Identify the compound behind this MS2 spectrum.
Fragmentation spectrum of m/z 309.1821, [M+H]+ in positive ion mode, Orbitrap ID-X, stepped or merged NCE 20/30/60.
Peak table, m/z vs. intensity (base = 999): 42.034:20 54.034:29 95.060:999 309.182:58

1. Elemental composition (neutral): C17H20N6
2. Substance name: 6-{1-[(1-methyl-1H-pyrazol-4-yl)methyl]-octahydropyrrolo[2,3-c]pyrrol-5-yl}pyridine-3-carbonitrile
3. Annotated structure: Cn1cc(CN2CCC3CN(c4ccc(C#N)cn4)CC32)cn1
